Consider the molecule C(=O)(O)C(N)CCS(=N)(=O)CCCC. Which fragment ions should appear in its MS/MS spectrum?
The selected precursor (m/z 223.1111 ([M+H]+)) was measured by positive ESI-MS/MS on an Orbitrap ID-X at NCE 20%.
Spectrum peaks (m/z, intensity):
strong (>30%): 102.0546 122.0631
medium (5-30%): 56.0492 74.0233 74.0597 84.0440 223.1114
weak (<5%): 55.0540 62.9896 72.0441 88.0212 100.0389 105.0365 150.0218
